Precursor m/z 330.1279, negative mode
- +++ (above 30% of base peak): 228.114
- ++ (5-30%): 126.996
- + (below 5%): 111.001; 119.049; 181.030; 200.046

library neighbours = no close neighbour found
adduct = [M-H]-
neutral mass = 331.1354
candidate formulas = C17H21N3O2S (-0.8 ppm), C8H20F2N7O3P (+5.6 ppm), C9H17F4N7O2 (-8.5 ppm); 54 CHNOPSFCl formulas within 10 ppm
formula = C17H21N3O2S
fragments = 126.996 C4H3N2OS-
smiles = COCc1csc(NC(=O)N(C)CC2(c3ccccc3)CC2)n1
instrument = Bruker timsTOF Pro 2
collision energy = 40 eV
ccs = 197.7
